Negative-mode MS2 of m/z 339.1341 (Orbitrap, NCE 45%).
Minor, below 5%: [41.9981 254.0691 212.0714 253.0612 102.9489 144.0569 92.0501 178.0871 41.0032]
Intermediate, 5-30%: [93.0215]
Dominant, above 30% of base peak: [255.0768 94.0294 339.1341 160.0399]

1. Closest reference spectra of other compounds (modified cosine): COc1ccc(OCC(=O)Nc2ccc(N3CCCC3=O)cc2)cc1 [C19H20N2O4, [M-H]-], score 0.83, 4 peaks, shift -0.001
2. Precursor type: [M-H]-
3. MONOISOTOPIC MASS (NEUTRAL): 340.1423
4. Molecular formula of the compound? C19H20N2O4
5. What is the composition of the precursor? C19H19N2O4-
6. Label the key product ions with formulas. 255.0768 C14H11N2O3-; 254.0691 C14H10N2O3-; 160.0399 C9H6NO2-; 94.0294 C5H4NO-; 93.0215 C5H3NO-; 41.9981 CNO-
7. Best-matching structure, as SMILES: CC(=O)c1ccc(NC(=O)c2ccnc(OC3CCOCC3)c2)cc1
